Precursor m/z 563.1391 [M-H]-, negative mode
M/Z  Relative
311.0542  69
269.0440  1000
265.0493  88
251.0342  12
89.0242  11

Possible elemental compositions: C36H24ClF3O (-0.7 ppm), C26H28O14 (-2.7 ppm), C18H30ClFN4O13 (-3.2 ppm), C15H33FN2O17S (-3.6 ppm); 382 CHNOPSFCl formulas within 5 ppm. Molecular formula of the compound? C26H28O14. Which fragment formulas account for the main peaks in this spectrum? 311.0542 C17H11O6-, 269.0440 C15H9O5-, 265.0493 C16H9O4-. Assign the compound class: Anthracenes / Anthraquinones. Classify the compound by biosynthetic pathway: Polyketides; Polycyclic aromatic polyketides; Anthraquinones and anthrones. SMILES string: O=C1c2ccccc2C(=O)c2c1cc(OC1OC(COC3OCC(O)C(O)C3O)C(O)C(O)C1O)c(CO)c2O. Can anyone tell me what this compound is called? Lucidin-3-O-primveroside. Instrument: Orbitrap ID-X. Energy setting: 20% (normalized).
